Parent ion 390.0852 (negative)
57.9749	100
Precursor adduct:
[M-H]-
Formulas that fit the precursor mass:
C20H17N5S2 (-0.2 ppm), C12H10F5N9O (-0.9 ppm), C11H23ClN3O8P (+3.4 ppm); 76 CHNOPSFCl formulas within 5 ppm
Identify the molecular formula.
C20H17N5S2
What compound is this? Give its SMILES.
S=c1nc2[nH]c(N(Cc3ccccc3)Cc3ccccc3)ncc-2c(=S)[nH]1
MS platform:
Orbitrap ID-X
Collision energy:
60% (normalized)
